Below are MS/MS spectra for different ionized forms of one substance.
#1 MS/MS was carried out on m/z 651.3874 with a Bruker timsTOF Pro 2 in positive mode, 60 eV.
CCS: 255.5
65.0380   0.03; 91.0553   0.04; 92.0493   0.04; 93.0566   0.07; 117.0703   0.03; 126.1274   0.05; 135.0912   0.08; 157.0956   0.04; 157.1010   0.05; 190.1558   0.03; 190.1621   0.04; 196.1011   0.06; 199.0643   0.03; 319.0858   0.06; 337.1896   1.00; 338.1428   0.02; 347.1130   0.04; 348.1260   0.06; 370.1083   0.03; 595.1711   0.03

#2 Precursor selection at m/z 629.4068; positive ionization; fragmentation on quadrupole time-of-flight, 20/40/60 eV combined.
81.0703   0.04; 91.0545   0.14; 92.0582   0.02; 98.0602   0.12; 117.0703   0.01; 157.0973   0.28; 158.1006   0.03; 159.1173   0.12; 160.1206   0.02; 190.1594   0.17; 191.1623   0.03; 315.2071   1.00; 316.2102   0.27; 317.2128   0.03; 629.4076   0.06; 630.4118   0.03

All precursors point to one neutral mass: 314.1991 from 651.3874 as [2M+Na]+; 314.1998 from 629.4068 as [2M+H]+.
- Neutral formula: C19H26N2O2
- Which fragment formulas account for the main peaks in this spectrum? from the [2M+H]+ precursor, 315.2071 C19H27N2O2+; 190.1594 C13H20N+; 159.1173 C12H15+; 157.0973 C7H13N2O2+; 91.0545 C7H7+
- Give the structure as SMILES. c1ccccc1C1CCCCC1N(C)C(=O)C1CCCC(=O)N1
